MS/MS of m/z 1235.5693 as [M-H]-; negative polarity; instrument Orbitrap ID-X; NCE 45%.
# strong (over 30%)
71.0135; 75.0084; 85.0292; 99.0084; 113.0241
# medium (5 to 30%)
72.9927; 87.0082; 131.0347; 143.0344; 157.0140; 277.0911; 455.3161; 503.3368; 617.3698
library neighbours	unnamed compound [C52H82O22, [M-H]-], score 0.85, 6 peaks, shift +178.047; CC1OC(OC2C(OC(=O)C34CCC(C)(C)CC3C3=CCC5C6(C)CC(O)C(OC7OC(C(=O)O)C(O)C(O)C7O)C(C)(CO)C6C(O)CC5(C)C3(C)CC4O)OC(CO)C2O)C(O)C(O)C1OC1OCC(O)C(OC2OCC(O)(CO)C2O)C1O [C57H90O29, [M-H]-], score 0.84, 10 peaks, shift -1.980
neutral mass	1236.5775
formula	C58H92O28
fragments	113.0241 C5H5O3-; 85.0292 C4H5O2-; 75.0084 C2H3O3-
np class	Terpenoids; Triterpenoids
smiles	CC1OC(OC2C(O)COC(OC3C(C)OC(OC4C(OC(=O)C56CCC(C)(C)CC5C5=CCC7C8(C)CC(O)C(OC9OC(C(=O)O)C(O)C(O)C9O)C(C)(CO)C8C(O)CC7(C)C5(C)CC6)OCC(O)C4O)C(O)C3O)C2O)C(O)C(O)C1O
name	Butyroside C
